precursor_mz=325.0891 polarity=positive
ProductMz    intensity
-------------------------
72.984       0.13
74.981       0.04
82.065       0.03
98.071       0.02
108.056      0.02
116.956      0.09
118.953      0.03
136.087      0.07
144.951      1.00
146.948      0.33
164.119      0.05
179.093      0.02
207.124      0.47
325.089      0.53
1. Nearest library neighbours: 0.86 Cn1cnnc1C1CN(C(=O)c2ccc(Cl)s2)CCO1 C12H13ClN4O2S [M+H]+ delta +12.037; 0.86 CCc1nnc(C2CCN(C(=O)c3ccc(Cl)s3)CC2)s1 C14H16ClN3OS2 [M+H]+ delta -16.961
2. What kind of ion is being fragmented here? [M+H]+
3. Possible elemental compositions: C14H17ClN4OS (+2.0 ppm), C7H16F3N4O5P (+2.4 ppm), C7H19F2N4O4PS (-4.5 ppm); 80 CHNOPSFCl formulas within 10 ppm
4. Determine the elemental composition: C14H17ClN4OS
5. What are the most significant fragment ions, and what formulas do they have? 207.124 C10H15N4O+, 144.951 C5H2ClOS+, 116.956 C4H2ClS+
6. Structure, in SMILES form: C1CN(C(=O)c2ccc(Cl)s2)CCC1c1nncn1CC
7. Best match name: 1-(5-chlorothiophene-2-carbonyl)-4-(4-ethyl-4H-1,2,4-triazol-3-yl)piperidine
8. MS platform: Bruker timsTOF Pro 2
9. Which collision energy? stepped 20/40/60 eV
10. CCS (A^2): 172.3
